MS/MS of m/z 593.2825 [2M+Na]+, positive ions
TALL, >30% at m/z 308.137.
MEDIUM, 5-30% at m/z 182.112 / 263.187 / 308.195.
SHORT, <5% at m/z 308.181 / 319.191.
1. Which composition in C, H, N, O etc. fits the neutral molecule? C16H19N3O2
2. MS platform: Bruker timsTOF Pro 2
3. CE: stepped 20/40/60 eV
4. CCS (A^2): 242.1
